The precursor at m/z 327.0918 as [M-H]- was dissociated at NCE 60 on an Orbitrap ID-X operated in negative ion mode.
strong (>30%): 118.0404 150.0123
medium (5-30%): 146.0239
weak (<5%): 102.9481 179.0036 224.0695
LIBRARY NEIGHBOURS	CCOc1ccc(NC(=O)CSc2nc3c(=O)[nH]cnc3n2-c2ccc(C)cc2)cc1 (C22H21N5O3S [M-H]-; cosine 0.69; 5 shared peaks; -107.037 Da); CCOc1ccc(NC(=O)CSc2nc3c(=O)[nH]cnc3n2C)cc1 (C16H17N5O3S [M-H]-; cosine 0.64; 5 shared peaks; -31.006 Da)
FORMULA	C16H16N4O2S
FRAGMENTS	118.0404 C6H4N3-
NAME	N-(4-ethoxyphenyl)-2-([1,2,4]triazolo[4,3-a]pyridin-3-ylsulfanyl)acetamide
SMILES	CCOc1ccc(NC(=O)CSc2nnc3ccccn23)cc1
